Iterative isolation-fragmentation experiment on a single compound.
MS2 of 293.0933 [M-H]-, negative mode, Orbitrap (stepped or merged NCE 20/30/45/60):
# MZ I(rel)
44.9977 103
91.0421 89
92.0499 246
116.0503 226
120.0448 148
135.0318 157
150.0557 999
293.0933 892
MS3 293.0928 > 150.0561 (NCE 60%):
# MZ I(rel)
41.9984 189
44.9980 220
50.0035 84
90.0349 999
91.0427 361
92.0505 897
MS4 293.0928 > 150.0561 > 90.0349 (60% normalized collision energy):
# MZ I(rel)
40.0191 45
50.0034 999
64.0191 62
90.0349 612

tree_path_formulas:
C17H13N2O3- -(C9H5NO)-> C8H8NO2- -(C2H4O2)-> C6H4N-
{"formula": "C17H14N2O3", "class": "Benzenoids > Benzene and substituted derivatives", "smiles": "COC(=O)c1ccccc1NC(=O)c1c[nH]c2ccccc12", "name": "Cephalandole B"}
